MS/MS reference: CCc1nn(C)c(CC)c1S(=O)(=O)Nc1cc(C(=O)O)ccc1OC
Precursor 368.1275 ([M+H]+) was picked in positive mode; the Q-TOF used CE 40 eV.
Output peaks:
major, >30%: m/z 201.0699 137.1079 [C8H13N2+]
moderate, 5-30%: m/z 167.0585 152.0346 [C7H6NO3+] 150.0555 [C8H8NO2+] 121.0527 [C7H7NO+] 109.0765 [C6H9N2+] 70.0657
CCS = 180.6
